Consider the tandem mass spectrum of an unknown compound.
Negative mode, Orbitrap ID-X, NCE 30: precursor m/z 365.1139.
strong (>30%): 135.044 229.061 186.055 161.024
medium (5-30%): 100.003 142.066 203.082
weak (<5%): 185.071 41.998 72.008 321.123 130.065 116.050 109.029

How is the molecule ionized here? [M-H]-. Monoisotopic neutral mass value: 366.1216. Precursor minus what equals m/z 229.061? C8H8O2. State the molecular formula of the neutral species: C20H18N2O5. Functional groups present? carboxylic acid; amide; phenol; benzene ring; indole. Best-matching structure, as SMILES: O=C(C=Cc1ccc(O)c(O)c1)NC(Cc1c[nH]c2ccccc12)C(=O)O. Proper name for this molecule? N-Caffeoyltryptophan.
